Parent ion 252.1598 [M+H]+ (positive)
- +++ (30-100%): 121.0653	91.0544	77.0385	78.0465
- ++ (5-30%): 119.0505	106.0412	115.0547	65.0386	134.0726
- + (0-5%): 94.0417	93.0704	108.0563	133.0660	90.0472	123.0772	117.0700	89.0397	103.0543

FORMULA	C14H21NO3
FRAGMENTS	121.0653 C8H9O+, 91.0544 C7H7+, 77.0385 C6H5+
SMILES	c1cc(OC)ccc1CC(C)N(CC)CC(=O)O
INSTRUMENT	Bruker timsTOF Pro 2
COLLISION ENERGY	60 eV
CCS	154.5
